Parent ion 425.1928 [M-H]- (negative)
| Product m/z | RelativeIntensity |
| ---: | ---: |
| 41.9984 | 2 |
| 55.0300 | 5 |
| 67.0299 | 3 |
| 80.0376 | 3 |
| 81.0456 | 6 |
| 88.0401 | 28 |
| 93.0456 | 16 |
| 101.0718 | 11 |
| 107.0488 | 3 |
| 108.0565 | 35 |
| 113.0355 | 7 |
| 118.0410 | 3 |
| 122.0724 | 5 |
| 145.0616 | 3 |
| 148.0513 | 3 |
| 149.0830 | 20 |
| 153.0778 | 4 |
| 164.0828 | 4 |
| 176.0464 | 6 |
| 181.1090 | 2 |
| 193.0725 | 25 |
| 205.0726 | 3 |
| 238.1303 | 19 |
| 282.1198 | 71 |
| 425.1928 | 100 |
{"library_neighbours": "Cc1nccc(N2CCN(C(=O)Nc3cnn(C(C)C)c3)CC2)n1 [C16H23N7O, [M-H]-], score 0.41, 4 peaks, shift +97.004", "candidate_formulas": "C20H29F2N4O2P (+1.1 ppm), C22H35O4PS (+1.7 ppm), C21H26N6O4 (-3.5 ppm); 66 CHNOPSFCl formulas within 5 ppm", "formula": "C21H26N6O4", "fragments": "282.1198 C11H16N5O4-, 108.0565 C5H6N3-, 88.0401 C3H6NO2-", "rdbe": "12", "groups": "carboxylic acid, amide, primary amine, benzene ring, indole, imidazole", "smiles": "Cc1[nH]c2ccccc2c1CC(NC(=O)C(N)Cc1cnc[nH]1)C(=O)NC(C)C(=O)O", "name": "His-[D-2-ME-Trp]-Ala", "instrument": "Orbitrap ID-X, MSn scans merged into one pseudo-MS2", "collision_energy": "stepped or merged NCE 20/30/40/60"}
